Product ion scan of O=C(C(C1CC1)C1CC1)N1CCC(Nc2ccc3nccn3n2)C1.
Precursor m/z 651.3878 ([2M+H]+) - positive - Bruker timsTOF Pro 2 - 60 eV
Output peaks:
mz 135.067 intens 4, mz 204.124 intens 3, mz 230.105 intens 14, mz 326.198 intens 100
